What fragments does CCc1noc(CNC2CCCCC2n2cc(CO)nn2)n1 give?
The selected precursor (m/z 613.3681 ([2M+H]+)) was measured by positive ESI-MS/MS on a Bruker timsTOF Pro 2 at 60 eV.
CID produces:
big peaks (above 30% of base peak) | 98.097 110.095 181.133 261.172
mid-size peaks (5-30%) | 68.049 79.054 91.055 109.078 134.097 138.115 150.092 153.128 208.145 209.141 233.138
